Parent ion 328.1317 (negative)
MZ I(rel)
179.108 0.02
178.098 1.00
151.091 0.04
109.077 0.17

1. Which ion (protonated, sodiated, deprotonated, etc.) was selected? [M-H]-
2. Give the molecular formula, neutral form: C17H19N3O4
3. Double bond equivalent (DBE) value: 10
4. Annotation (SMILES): Cc1nn(C)c(C)c1C(=O)N1CCOc2ccccc2C1C(=O)O
5. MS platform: Bruker timsTOF Pro 2
6. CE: stepped 20/40/60 eV
7. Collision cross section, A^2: 249.3
